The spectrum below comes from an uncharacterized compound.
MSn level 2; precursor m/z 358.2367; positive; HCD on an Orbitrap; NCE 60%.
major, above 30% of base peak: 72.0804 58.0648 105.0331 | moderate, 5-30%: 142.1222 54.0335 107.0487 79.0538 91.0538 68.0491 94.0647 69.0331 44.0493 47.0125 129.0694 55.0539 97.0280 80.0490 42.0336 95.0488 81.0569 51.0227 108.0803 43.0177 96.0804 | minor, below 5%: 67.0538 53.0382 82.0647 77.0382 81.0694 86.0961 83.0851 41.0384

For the [M+H]+ case the neutral comes to 358.2367 - 1.0073 = 357.2294 Da.
Only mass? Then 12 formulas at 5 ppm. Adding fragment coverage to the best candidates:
C16H32N5O2P +0.2 ppm, 97%
C15H28FN7O2 +1.6 ppm, 97%
C22H31NO3 -2.7 ppm, 100%
C20H30F3NO +4.1 ppm, 93%
C18H27N7O +4.8 ppm, 95%
We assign C22H31NO3, which fits the MS/MS peaks best (-2.7 ppm; RDBE = 8).
Interpreting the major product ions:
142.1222 C8H16NO+, loss of C14H16O2
107.0487 C7H7O+, loss of C15H25NO2
105.0331 C7H5O+, loss of C15H27NO2
91.0538 C7H7+, loss of C15H25NO3
79.0538 C6H7+, loss of C16H25NO3
72.0804 C4H10N+, loss of C18H22O3
68.0491 C4H6N+, loss of C18H26O3
58.0648 C3H8N+, loss of C19H24O3
54.0335 C3H4N+, loss of C19H28O3
Interpreted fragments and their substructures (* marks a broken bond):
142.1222 *OCC#CCN(CC)CC
107.0487 *C(*)(O)c1ccccc1
105.0331 *C(*)(O)c1ccccc1
79.0538 *c1ccccc1
Can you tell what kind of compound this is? Benzene and substituted derivatives
The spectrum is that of oxybutynin, C22H31NO3, SMILES CCN(CC)CC#CCOC(=O)C(O)(c1ccccc1)C1CCCCC1.
